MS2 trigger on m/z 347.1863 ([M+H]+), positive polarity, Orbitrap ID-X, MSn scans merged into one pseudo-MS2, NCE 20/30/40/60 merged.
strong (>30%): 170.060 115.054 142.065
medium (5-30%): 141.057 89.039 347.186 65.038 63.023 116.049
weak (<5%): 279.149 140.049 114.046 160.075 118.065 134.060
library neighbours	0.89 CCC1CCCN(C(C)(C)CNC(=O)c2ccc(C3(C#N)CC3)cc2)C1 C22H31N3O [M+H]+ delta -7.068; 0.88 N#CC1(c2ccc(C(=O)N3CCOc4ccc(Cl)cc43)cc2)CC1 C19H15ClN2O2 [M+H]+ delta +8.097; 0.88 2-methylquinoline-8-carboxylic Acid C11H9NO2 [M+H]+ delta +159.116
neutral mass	346.1794
formula	C21H22N4O
fragments	170.060 C11H8NO+; 142.065 C10H8N+; 141.057 C10H7N+
rdbe	13
smiles	O=C(c1ccc(-n2cccc2)cc1)N1C2CCC1CC(n1cccn1)C2
